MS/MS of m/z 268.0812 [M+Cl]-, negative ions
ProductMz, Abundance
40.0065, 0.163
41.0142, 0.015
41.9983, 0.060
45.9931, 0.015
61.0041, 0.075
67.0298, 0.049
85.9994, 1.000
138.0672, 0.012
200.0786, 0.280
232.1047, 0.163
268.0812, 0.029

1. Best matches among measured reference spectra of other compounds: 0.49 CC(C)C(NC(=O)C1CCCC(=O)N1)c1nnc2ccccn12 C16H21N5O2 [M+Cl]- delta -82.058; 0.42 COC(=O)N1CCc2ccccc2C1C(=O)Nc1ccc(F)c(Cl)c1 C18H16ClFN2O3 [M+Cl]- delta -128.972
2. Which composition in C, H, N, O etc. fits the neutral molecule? C7H15N5O4
3. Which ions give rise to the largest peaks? 200.0786 C6H10N5O3-, 85.9994 CN3O2-, 40.0065 CN2-
4. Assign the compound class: Carboxylic acids and derivatives / Amino acids, peptides, and analogues
5. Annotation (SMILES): COC(=O)C(N)CCCN=C(N)N[N+](=O)[O-]
6. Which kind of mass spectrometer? Orbitrap ID-X, MSn scans merged into one pseudo-MS2
7. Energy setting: merged NCE 15/20/40/60
